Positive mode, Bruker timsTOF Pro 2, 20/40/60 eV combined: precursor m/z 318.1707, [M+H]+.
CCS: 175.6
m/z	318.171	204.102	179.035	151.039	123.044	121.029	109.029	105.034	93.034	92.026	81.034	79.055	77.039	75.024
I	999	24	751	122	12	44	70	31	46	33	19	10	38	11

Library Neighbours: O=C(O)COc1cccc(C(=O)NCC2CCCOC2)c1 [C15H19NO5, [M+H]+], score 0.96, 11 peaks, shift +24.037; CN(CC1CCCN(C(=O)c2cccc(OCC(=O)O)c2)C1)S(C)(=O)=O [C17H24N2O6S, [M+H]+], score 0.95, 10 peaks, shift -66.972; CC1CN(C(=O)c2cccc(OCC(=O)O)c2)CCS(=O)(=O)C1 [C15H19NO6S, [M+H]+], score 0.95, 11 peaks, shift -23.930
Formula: C18H23NO4
Fragments: 179.035 C9H7O4+; 151.039 C8H7O3+; 93.034 C6H5O+
Rdbe: 8
Smiles: CC=CCC1CCCN(C(=O)c2cccc(OCC(=O)O)c2)C1
Name: 2-{3-[3-(but-2-en-1-yl)piperidine-1-carbonyl]phenoxy}acetic acid
